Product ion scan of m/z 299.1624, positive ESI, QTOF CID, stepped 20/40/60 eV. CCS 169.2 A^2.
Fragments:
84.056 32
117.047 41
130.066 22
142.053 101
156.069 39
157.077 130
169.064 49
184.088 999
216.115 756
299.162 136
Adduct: [M+H]+. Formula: C15H18N6O. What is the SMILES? COC1CC(c2nncn2C)N(c2ccc(C)c(C#N)n2)C1.
